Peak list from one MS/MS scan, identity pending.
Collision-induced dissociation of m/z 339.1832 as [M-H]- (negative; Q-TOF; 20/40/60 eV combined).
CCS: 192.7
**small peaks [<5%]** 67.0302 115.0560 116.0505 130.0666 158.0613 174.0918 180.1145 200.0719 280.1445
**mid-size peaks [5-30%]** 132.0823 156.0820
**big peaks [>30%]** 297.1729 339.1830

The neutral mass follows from [M-H]- as 339.1832 + 1.0073 = 340.1905 Da.
Elemental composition C19H24N4O2 (+1.6 ppm, RDBE 10), picked from 38 formulas within 10 ppm.
Candidate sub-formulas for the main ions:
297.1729 C17H21N4O-, loss of ketene (C2H2O)
158.0613 C10H8NO-, loss of C9H15N3O
156.0820 C11H10N-, loss of C8H13N3O2
132.0823 C9H10N-, loss of C10H13N3O2
Which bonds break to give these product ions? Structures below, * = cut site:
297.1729 *N1Cc2ccccc2CC1C(=O)NCC(C)Cn1cccn1
132.0823 *C1Cc2ccccc2CN1*
Best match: (3S)-2-acetyl-N-[2-methyl-3-(1H-pyrazol-1-yl)propyl]-1,2,3,4-tetrahydroisoquinoline-3-carboxamide (C19H24N4O2), SMILES CC(=O)N1Cc2ccccc2CC1C(=O)NCC(C)Cn1cccn1
